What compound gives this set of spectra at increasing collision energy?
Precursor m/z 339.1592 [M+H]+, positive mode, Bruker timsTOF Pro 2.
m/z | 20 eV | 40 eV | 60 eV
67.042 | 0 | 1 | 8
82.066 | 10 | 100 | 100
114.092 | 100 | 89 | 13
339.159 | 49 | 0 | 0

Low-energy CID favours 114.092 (C6H12NO+), whereas high-energy CID favours 82.066 (C5H8N+).
fragments: 114.092 C6H12NO+; 82.066 C5H8N+
formula: C16H23ClN4O2
smiles: COC1CC(C(=O)N2CCN(c3ncccc3Cl)CC2)N(C)C1
